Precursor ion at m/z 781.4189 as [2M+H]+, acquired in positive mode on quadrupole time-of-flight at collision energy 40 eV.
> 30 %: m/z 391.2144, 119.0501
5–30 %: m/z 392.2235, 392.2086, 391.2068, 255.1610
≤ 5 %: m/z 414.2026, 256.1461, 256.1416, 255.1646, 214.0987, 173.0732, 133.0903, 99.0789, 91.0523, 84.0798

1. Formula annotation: C23H26N4O2
2. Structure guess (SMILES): Cc1cccc(C(=O)NC2CCN(C(=O)c3cc(C#N)cc(N(C)C)c3)CC2)c1
